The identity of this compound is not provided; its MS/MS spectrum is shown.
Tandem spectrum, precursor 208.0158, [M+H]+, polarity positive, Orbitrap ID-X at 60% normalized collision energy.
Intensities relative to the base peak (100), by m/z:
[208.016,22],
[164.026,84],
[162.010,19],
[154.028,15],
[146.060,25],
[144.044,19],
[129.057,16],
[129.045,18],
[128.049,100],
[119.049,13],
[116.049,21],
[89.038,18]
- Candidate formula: C10H6ClNO2
- Tentative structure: O=C(O)c1ccc(Cl)c2ncccc12
